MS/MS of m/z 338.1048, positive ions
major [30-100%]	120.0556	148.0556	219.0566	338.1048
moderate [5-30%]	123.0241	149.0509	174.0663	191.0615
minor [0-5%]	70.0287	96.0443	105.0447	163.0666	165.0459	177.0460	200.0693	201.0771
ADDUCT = [M+H]+
CANDIDATE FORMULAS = C17H12FN5O2 (+0.1 ppm), C18H16N3O2P (-1.5 ppm), C14H16ClF4N3 (+1.9 ppm), C12H13ClFN9 (+2.6 ppm), C14H18F3NO3S (+4.7 ppm); 36 CHNOPSFCl formulas within 5 ppm
FORMULA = C17H12FN5O2
PRECURSOR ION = C17H13FN5O2+
SMILES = Fc1ccccc1-c1nnc(CCc2nc(-c3ccccn3)no2)o1
INSTRUMENT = Orbitrap ID-X
COLLISION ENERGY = NCE 30
